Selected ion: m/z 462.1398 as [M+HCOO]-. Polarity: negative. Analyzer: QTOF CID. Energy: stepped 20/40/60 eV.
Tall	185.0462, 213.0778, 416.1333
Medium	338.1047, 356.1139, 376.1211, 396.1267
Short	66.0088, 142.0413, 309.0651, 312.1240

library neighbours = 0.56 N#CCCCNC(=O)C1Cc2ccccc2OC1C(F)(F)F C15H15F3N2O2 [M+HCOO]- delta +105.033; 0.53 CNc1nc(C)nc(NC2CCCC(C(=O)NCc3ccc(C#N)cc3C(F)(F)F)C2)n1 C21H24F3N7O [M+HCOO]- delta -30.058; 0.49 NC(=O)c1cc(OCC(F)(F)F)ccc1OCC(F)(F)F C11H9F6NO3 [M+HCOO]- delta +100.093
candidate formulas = C20H18F3N5O2 (+0.8 ppm), C14H25F6NO4S (+1.8 ppm), C14H26ClF6N3S (-5.8 ppm), C16H25Cl2N7O2 (-7.4 ppm); 157 CHNOPSFCl formulas within 10 ppm
formula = C20H18F3N5O2
precursor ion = C21H19F3N5O4-
neutral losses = CH2O2 (formic acid from the adduct) to 416.1333
rdbe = 13
smiles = n1nc2n(CC)c(=O)c3ccccc3n2c1CNc1ccccc1OCC(F)(F)F
name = 4-ethyl-1-({[2-(2,2,2-trifluoroethoxy)phenyl]amino}methyl)-4H,5H-[1,2,4]triazolo[4,3-a]quinazolin-5-one
